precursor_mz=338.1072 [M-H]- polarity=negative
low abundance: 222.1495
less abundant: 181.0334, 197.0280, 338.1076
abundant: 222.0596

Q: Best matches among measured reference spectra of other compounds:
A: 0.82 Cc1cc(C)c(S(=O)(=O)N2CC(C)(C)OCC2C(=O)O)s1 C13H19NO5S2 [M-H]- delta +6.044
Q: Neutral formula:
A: C16H21NO5S
Q: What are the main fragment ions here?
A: 222.0596 C11H12NO2S-; 181.0334 C9H9O2S-
Q: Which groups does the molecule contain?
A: carboxylic acid; sulfonamide; benzene ring; morpholine
Q: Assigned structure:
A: CC1(C)CN(S(=O)(=O)c2ccc(C3CC3)cc2)C(C(=O)O)CO1
Q: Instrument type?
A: Bruker timsTOF Pro 2
Q: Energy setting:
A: 20 eV
Q: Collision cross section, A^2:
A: 182.7
